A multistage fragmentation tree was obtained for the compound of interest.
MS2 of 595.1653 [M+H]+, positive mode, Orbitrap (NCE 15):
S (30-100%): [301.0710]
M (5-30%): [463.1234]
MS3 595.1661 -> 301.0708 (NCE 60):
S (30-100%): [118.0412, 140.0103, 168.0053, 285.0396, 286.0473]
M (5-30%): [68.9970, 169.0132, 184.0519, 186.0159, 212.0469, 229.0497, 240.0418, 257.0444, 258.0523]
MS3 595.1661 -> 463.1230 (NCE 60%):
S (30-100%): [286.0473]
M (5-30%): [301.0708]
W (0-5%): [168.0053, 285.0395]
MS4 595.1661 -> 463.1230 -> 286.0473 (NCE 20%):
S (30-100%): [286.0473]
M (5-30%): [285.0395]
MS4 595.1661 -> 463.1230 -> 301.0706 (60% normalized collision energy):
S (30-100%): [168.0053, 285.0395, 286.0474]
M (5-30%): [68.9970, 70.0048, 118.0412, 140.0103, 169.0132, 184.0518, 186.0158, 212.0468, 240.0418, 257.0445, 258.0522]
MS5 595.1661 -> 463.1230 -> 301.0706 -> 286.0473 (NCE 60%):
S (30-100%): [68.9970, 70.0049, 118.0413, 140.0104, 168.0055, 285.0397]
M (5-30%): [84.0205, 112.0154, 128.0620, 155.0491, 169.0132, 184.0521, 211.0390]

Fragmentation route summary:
C27H31O15+ -(C11H18O9)-> C16H13O6+
C27H31O15+ -(C5H8O4)-> C22H23O11+ -(C7H13O5)-> C15H10O6+
C27H31O15+ -(C5H8O4)-> C22H23O11+ -(C6H10O5)-> C16H13O6+ -(CH3)-> C15H10O6+
FORMULA	C27H30O15
NP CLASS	Shikimates and Phenylpropanoids > Isoflavonoids > Isoflavones
SMILES	C1OC(OCC2OC(Oc3cc4occ(-c5ccc(O)cc5)c(=O)c4c(O)c3OC)C(O)C(O)C2O)C(O)C(O)C1O
NAME	Tectorigenin 7-O-xylosylglucoside
